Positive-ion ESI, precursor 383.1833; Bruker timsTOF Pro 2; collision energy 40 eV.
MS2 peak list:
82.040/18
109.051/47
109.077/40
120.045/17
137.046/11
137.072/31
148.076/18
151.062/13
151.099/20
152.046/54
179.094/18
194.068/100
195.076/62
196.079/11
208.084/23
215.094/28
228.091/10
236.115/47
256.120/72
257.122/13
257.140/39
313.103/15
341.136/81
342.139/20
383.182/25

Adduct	[M+H]+
Formula	C19H22N6O3
Name	3-(4-ethoxyphenyl)-5,7-dimethyl-9-propyl-5H,6H,7H,8H,9H-[1,2,4]triazolo[3,4-h]purine-6,8-dione
Smiles	n12c(-c3ccc(OCC)cc3)nnc1n(CCC)c1c(=O)n(C)c(=O)n(C)c12
